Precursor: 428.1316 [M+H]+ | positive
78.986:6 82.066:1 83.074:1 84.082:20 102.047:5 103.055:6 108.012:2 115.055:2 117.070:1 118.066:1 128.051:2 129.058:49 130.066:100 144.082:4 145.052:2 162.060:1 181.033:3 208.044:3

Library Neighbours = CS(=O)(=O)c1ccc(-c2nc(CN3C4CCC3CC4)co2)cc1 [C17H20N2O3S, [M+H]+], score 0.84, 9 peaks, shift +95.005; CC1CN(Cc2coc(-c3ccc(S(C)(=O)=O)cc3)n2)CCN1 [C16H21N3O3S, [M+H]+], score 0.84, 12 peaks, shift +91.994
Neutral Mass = 427.1236
Formula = C18H25N3O5S2
Fragments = 130.066 C9H8N+; 129.058 C9H7N+; 84.082 C5H10N+; 78.986 CH3O2S+
Smiles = CN(Cc1coc(-c2ccc(S(C)(=O)=O)cc2)n1)C1CCN(S(C)(=O)=O)CC1
Instrument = Bruker timsTOF Pro 2
Collision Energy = 60 eV
Ccs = 207.3
